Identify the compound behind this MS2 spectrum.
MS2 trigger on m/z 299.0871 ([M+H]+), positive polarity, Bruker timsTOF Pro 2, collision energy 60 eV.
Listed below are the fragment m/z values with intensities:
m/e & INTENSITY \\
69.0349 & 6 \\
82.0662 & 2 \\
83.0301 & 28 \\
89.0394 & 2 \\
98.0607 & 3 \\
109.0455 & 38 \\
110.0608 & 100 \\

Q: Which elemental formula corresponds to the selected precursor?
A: C13H16FN2O3S+
Q: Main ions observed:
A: 109.0455 C7H6F+
Q: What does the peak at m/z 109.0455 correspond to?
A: C7H6F+
Q: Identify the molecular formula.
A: C13H15FN2O3S
Q: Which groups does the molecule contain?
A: sulfonamide, benzene ring, aryl fluoride
Q: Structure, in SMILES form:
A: Cc1cc(S(=O)(=O)NCc2nc(C)c(C)o2)ccc1F
